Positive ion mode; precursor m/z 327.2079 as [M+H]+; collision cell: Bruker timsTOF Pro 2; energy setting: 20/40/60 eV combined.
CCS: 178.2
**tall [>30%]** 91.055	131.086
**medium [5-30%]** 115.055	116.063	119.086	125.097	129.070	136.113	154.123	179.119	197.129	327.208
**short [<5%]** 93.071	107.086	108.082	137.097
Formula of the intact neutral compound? C20H26N2O2
Proposed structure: Cc1cccc2c1CCC2NC(=O)NCC12CC1COC21CCC1
